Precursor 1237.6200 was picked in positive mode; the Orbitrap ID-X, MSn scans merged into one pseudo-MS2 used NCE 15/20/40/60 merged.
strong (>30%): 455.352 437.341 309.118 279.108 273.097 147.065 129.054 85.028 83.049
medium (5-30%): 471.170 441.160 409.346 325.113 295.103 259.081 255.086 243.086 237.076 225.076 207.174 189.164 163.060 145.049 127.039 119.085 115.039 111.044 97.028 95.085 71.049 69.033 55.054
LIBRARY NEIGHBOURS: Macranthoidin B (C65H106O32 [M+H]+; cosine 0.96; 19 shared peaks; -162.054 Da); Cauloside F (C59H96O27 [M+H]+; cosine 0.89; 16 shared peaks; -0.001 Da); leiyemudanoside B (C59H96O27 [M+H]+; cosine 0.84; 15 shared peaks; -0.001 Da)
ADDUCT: [M+H]+
FORMULA: C59H96O27
GROUPS: ester, alcohol, glycoside
NAME: Macranthoidin A
SMILES: C12CC(C)(C)CCC1(C(=O)OC1OC(COC3OC(CO)C(O)C(O)C3O)C(O)C(O)C1O)CCC1(C)C2=CCC2C3(C)CCC(OC4OCC(O)C(O)C4OC4OC(C)C(O)C(OC5OC(CO)C(O)C(O)C5O)C4O)C(C)(CO)C3CCC21C
